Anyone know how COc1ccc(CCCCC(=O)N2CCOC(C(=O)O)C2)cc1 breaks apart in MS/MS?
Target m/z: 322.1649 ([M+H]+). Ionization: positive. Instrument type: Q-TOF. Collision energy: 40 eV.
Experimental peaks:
147.0798 [999] "C10H11O+", 86.0599 [669] "C4H8NO+", 132.0659 [475] "C5H10NO3+"
91.0547 [302] "C7H7+", 121.0661 [257] "C8H9O+", 158.0732 [80] "C11H10O+"
172.0891 [76] "C12H12O+", 117.0670 [72], 199.0724 [69]
105.0683 [62] "C8H9+", 119.0877 [62] "C9H11+", 103.0387 [55] "C4H7O3+"
104.0611 [55] "C8H8+", 93.0722 [52]
CCS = 170.8
